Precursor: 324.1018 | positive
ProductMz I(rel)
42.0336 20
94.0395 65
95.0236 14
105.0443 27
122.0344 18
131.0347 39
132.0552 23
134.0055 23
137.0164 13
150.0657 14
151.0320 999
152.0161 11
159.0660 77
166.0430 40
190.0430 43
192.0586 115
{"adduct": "[M+H]+", "formula": "C15H13N7S", "precursor_ion": "C15H14N7S+", "fragments": "192.0586 C9H10N3S+; 159.0660 C8H7N4+; 94.0395 C4H4N3+", "rdbe": "13", "smiles": "CN(c1ncnc2ccsc12)C1CN(c2nccnc2C#N)C1", "instrument": "Orbitrap ID-X", "collision_energy": "NCE 60"}
